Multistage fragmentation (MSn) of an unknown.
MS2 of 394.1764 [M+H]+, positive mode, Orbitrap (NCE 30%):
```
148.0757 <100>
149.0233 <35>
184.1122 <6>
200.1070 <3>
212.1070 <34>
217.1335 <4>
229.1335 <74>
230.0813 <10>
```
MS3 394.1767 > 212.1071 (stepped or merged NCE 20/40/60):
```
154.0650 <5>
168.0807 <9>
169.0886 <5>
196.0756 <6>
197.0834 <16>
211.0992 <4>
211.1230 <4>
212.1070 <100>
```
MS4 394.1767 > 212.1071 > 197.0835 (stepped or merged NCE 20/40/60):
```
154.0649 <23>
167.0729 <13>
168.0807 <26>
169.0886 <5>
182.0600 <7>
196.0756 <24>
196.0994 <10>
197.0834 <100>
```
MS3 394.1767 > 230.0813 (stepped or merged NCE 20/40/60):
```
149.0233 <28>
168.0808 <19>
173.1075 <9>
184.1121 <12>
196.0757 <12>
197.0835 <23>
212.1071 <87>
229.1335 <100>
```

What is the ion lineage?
C22H24N3O4+ -(C8H10N2O3)-> C14H14NO+ -(CH3)-> C13H11NO+
C22H24N3O4+ -(C9H12N2O)-> C13H12NO3+
Question: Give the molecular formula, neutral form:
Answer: C22H23N3O4
Question: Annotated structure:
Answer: Cc1ccc2c(c1)C(=O)NC1(CCN(C(=O)c3ccc4c(c3)OCO4)CC1)N2C
